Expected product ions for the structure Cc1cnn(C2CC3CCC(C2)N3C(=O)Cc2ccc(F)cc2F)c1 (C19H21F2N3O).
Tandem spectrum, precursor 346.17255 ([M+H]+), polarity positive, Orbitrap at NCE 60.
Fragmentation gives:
55.05396 31
67.05386 150
68.04910 158
82.06476 32
91.05386 36
93.06951 91
110.09605 999
127.03500 102
